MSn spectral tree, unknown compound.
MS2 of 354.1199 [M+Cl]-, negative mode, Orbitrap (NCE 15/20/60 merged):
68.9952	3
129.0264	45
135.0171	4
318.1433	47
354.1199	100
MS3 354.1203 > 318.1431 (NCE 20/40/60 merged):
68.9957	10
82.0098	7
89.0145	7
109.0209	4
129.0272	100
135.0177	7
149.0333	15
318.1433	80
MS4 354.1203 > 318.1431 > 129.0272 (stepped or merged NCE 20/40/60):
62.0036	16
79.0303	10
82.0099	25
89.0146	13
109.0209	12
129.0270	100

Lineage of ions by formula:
C14H20ClF3N3O2- -(ClH)-> C14H19F3N3O2- -(C9H16FNO2)-> C5H3F2N2-
Q: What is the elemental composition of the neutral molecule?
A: C14H20F3N3O2
Q: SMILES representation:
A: CC1(C)CC(NC(=O)Cn2ccc(C(F)(F)F)n2)C(C)(C)O1
